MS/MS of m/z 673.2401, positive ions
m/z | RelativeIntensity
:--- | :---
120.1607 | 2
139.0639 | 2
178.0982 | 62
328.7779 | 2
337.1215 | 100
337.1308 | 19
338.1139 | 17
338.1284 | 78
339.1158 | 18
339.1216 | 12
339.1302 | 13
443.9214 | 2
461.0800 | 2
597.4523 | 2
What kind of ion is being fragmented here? [2M+H]+. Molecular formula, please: C16H18ClFN4O. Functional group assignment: urea, benzene ring, piperidine, pyrazole, aryl fluoride, aryl chloride. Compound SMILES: O=C(NCc1ccc(Cl)cc1F)N1CCC(c2ccn[nH]2)CC1. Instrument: Bruker timsTOF Pro 2. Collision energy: 20/40/60 eV combined. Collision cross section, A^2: 225.4.
